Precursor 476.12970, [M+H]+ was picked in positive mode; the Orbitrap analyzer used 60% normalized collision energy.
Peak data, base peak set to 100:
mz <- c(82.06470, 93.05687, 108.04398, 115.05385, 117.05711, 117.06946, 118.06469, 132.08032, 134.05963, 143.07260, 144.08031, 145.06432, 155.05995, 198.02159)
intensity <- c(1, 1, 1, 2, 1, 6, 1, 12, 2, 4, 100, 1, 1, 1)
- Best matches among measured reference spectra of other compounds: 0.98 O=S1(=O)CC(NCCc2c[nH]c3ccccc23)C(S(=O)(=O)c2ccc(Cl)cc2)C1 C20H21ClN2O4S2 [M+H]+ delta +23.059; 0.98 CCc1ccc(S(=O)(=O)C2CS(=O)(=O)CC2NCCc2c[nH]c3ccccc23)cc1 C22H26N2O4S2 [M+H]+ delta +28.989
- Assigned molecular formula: C22H25N3O5S2
- Identify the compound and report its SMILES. O=S(=O)(c1ccc(NC(C)=O)cc1)C1CS(=O)(=O)CC1NCCc1c[nH]c2ccccc12
